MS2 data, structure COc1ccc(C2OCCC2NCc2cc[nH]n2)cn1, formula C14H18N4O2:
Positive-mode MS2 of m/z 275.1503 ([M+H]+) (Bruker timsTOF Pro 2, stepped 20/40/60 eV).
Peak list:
strong (>30%): 81.045 257.140 245.140 165.103 178.087 122.060 150.055 275.151
Ion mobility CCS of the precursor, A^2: 163.8
